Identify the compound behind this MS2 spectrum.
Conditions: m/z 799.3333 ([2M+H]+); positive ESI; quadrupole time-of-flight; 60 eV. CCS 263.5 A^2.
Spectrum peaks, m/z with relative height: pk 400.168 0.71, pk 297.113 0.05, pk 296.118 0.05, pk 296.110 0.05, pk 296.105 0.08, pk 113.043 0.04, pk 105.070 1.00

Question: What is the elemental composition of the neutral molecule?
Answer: C21H25N3O3S
Question: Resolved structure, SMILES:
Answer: C1CC2CCC(CN1C(=O)Nc1ccc(OCCc3ccccc3)nc1)S2=O
